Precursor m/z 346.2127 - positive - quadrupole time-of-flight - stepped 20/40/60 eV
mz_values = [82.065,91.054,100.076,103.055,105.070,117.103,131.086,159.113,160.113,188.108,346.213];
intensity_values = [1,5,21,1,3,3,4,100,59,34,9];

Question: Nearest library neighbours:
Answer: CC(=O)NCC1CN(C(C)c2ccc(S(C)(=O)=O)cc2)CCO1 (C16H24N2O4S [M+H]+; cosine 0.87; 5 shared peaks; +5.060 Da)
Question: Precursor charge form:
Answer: [M+H]+
Question: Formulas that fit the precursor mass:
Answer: C19H27N3O3 (+0.5 ppm), C14H27F4N3O2 (+4.3 ppm), C17H24FN7 (-6.7 ppm), C11H28FN5O6 (+8.9 ppm); 27 CHNOPSFCl formulas within 10 ppm
Question: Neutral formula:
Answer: C19H27N3O3
Question: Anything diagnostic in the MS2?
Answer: 100.076 = methylene-morpholinium
Question: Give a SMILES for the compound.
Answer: CC(=O)NCC1CN(C(=O)C2(c3ccccc3)CCNCC2)CCO1
